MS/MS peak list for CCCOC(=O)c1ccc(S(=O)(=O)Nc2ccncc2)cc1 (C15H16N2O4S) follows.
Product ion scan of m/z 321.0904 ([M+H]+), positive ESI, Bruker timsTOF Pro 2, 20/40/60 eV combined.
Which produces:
strong (>30%): 94.0529 [C5H6N2+] 321.0912 [C15H17N2O4S+]
medium (5-30%): 67.0419 279.0441 [C12H11N2O4S+]
weak (<5%): 93.0450 [C5H5N2+] 96.0448 103.0182 [C7H3O+] 121.0287 [C7H5O2+]
Collision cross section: 184.5
